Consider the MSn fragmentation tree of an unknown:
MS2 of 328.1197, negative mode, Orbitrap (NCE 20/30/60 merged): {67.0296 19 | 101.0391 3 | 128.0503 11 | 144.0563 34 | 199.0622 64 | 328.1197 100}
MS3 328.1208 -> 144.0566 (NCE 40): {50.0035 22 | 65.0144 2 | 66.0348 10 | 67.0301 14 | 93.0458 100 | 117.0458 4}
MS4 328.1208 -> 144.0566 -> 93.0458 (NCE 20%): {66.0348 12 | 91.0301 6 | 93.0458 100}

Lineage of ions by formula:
C19H14N5O- -(C11H8N2O)-> C8H6N3- -(C3HN)-> C5H5N2-
- Precursor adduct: [M-H]-
- Which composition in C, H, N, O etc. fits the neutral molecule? C19H15N5O
- Best-matching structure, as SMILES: O=C(NCc1ccnc(-n2ccnc2)c1)c1cncc2ccccc12
